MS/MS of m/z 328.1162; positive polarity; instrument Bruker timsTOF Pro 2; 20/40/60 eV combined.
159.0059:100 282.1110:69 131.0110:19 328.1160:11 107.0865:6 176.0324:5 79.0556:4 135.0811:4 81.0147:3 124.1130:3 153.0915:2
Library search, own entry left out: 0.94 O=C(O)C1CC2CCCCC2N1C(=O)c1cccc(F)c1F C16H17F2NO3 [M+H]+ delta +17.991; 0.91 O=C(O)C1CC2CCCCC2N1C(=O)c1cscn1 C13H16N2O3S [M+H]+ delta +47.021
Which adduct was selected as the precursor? [M+H]+
Proposed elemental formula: C16H16F3NO3
Name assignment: 1-(2,3,4-trifluorobenzoyl)-octahydro-1H-indole-2-carboxylic acid
2D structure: O=C(O)C1CC2CCCCC2N1C(=O)c1ccc(F)c(F)c1F
